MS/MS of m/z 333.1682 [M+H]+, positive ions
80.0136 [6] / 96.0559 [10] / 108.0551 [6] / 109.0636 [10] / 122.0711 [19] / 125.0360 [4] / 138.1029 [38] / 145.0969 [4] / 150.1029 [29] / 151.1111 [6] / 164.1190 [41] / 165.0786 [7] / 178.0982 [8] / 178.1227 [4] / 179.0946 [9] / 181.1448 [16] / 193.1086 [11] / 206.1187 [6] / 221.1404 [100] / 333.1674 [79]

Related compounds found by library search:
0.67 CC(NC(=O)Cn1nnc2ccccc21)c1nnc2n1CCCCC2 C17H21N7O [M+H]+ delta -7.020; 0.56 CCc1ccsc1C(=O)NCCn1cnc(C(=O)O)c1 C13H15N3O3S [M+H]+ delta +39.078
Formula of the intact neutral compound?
C15H20N6O3
functional_groups:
amide
Please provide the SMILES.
CC(NC(=O)Cn1[nH]c(=O)ccc1=O)c1nnc2n1CCCCC2
Instrument:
Bruker timsTOF Pro 2
Collision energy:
20/40/60 eV combined
Collision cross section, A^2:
172.6
